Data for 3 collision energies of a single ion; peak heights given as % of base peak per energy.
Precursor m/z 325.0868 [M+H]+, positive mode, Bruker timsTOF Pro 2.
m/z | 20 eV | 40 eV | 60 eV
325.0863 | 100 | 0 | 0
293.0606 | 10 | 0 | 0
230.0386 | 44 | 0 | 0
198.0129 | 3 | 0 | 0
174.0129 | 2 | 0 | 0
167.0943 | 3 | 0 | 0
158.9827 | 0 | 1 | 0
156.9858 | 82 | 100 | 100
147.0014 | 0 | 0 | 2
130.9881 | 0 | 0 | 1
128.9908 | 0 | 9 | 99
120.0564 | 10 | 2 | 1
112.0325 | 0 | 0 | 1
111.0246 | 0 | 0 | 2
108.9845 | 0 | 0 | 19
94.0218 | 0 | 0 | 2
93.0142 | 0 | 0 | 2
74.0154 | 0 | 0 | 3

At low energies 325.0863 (C14H15ClFN4O2+) dominates the spectrum; 156.9858 (C7H3ClFO+) does so at high energies.
FRAGMENTS	230.0386 C10H10ClFNO2+, 156.9858 C7H3ClFO+, 128.9908 C6H3ClF+, 108.9845 C6H2Cl+
FORMULA	C14H14ClFN4O2
SMILES	n1cn[nH]c1C1CC(OC)CN1C(=O)c1ccc(F)cc1Cl
NAME	5-[(2S,4R)-1-(2-chloro-4-fluorobenzoyl)-4-methoxypyrrolidin-2-yl]-1H-1,2,4-triazole
